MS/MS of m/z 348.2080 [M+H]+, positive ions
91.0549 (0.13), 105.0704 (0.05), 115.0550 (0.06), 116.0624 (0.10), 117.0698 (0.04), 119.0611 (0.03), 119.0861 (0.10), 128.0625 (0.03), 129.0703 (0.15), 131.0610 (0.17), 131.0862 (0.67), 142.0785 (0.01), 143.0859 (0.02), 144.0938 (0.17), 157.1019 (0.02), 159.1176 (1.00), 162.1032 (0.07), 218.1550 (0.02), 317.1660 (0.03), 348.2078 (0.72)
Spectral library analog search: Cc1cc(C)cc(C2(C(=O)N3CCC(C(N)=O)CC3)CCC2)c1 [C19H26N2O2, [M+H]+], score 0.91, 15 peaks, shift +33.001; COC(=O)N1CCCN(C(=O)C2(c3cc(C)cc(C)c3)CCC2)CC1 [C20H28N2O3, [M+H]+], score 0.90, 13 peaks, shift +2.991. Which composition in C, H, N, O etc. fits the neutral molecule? C22H25N3O. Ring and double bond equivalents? 12. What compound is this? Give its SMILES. Cc1cc(C)cc(C2(C(=O)N(C)Cc3nc4ccccc4[nH]3)CCC2)c1. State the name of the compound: N-[(1H-1,3-benzodiazol-2-yl)methyl]-1-(3,5-dimethylphenyl)-N-methylcyclobutane-1-carboxamide. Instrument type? Bruker timsTOF Pro 2. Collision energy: stepped 20/40/60 eV. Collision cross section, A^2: 188.2.
